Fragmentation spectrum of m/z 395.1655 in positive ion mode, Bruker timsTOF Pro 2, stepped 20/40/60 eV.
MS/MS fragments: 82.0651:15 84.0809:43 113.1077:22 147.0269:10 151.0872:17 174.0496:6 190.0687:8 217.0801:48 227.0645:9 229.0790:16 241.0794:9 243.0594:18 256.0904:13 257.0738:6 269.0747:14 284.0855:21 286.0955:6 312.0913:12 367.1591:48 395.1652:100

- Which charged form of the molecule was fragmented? [M+H]+
- Formula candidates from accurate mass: C20H22N6OS (+1.6 ppm), C19H27ClN4OS (-3.0 ppm), C16H28Cl2F4N2 (+4.2 ppm), C14H22ClF3N8 (-6.5 ppm), C19H21F3N4O2 (-8.7 ppm); 129 CHNOPSFCl formulas within 10 ppm
- Predicted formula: C20H22N6OS
- Assign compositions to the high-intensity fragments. 312.0913 C15H14N5OS+; 243.0594 C13H11N2OS+; 227.0645 C13H11N2S+; 217.0801 C12H13N2S+; 84.0809 C5H10N+; 82.0651 C5H8N+
- What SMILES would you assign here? O=C(Nc1nc(-c2ccc3c(c2)CCC3)cs1)c1cn(C2CCNCC2)nn1
